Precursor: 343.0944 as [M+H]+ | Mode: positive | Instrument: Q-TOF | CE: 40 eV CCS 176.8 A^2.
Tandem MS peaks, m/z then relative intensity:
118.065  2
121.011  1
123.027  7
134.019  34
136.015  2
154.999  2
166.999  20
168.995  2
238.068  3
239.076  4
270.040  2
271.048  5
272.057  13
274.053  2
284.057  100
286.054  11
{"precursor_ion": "C18H19N2OS2+", "fragments": "284.057 C16H14NS2+, 272.057 C15H14NS2+, 271.048 C15H13NS2+", "formula": "C18H18N2OS2", "smiles": "CC(=O)NCCc1ccc(-c2csc(-c3ccc(C)cc3)n2)s1"}
